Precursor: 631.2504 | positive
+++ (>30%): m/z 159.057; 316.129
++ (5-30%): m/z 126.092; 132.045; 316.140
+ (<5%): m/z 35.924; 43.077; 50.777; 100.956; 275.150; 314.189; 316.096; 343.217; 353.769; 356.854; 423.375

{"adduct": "[2M+H]+", "formula": "C16H17N3O4", "precursor_ion": "C32H35N6O8+", "fragments": "316.129 C16H18N3O4+, 159.057 C9H7N2O+, 132.045 C8H6NO+, 126.092 C7H12NO+", "smiles": "O=C(O)C1CCCCN1C(=O)Cn1ncc(=O)c2ccccc21", "instrument": "Bruker timsTOF Pro 2", "collision_energy": "20/40/60 eV combined", "ccs": "264.5"}
